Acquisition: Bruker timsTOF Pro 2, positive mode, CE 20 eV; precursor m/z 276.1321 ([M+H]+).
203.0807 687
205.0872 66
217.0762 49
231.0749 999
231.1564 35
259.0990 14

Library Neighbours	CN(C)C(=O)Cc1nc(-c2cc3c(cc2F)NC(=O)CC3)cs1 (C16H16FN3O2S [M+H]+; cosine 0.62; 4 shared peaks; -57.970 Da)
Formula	C12H16F3N3O
Smiles	C(C(=O)NCC)N(CC)c1cc(C(F)(F)F)ccn1
Name	N-ethyl-2-{ethyl[4-(trifluoromethyl)pyridin-2-yl]amino}acetamide
